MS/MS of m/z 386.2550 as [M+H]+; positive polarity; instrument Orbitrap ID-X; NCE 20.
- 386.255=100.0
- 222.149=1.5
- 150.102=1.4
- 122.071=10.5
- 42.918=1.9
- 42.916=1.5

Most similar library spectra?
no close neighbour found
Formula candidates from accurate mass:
C21H31N5O2 (-0.1 ppm), C21H39NOS2 (+1.1 ppm), C16H32ClN9 (+2.1 ppm), C16H34F3N5S (-2.5 ppm), C16H31F4N5O (+3.2 ppm); 16 CHNOPSFCl formulas within 5 ppm
Formula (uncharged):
C21H31N5O2
Key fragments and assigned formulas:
122.071 C6H8N3+
So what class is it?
Organoheterocyclic compounds > Diazinanes > Piperazines
Does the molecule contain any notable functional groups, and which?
imide, tertiary amine, piperazine, pyrimidine
Give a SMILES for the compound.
C1(=O)CC2(CCCC2)CC(=O)N1CCCCN1CCN(c2ncccn2)CC1
Identity:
buspirone
